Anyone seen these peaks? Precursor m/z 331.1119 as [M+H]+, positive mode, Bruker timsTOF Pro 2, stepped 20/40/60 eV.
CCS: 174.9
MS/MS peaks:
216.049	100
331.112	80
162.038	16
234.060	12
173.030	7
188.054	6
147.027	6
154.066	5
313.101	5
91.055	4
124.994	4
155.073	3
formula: C17H18N2O3S
smiles: O=C(O)C1CCN(C(=O)c2csc(CCc3ccccc3)n2)C1
